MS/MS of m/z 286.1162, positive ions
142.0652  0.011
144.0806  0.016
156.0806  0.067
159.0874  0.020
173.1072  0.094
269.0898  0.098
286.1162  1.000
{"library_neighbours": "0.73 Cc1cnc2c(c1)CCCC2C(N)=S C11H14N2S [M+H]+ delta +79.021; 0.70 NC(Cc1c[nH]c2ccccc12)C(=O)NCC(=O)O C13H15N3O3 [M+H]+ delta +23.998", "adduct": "[M+H]+", "candidate_formulas": "C13H14F3N3O (+0.1 ppm), C8H20N3O6P (-0.2 ppm), C8H20FN5OS2 (-1.4 ppm), C11H19N5S2 (+2.6 ppm), C10H24ClN3S2 (-3.8 ppm); 15 CHNOPSFCl formulas within 5 ppm", "formula": "C13H14F3N3O", "fragments": "269.0898 C13H12F3N2O+; 173.1072 C11H13N2+; 156.0806 C11H10N+", "groups": "amide; aniline nitrogen; benzene ring; piperidine; trifluoromethyl", "smiles": "Nc1cc2c(cc1N)C1CC2CN(C(=O)C(F)(F)F)C1", "instrument": "Orbitrap ID-X", "collision_energy": "NCE 20"}
